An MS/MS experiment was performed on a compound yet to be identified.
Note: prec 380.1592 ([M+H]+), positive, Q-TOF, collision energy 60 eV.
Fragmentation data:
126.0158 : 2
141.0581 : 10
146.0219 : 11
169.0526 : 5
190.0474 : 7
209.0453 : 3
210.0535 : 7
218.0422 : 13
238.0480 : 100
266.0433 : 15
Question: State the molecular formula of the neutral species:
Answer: C19H20F3N3O2
Question: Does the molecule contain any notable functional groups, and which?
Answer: amide; primary amine; benzene ring; pyridine; piperidine; trifluoromethyl
Question: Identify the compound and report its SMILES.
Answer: CC1CC(N)CCN1C(=O)c1ccc(Oc2ccc(C(F)(F)F)cn2)cc1
